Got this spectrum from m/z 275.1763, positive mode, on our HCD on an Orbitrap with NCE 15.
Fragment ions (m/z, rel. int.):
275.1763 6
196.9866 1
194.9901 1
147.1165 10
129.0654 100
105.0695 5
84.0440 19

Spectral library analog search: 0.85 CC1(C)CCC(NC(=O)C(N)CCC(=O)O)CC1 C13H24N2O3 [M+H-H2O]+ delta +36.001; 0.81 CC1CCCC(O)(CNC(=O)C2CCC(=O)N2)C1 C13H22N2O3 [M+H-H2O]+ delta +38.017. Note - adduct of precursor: [M+H]+. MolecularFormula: C16H22N2O2. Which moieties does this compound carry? amide; lactam; benzene ring. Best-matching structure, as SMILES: Cc1ccccc1CC(C)(C)NC(=O)C1CCC(=O)N1.
